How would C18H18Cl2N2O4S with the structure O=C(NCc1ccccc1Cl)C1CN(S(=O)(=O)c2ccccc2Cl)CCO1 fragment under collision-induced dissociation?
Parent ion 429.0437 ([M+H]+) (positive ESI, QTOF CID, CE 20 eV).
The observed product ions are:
abundant	125.016 [C7H6Cl+]; 429.045 [C18H19Cl2N2O4S+]
less abundant	142.043 [C7H9ClN+]; 260.015 [C10H11ClNO3S+]; 303.021 [C11H12ClN2O4S+]
Collision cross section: 189.6
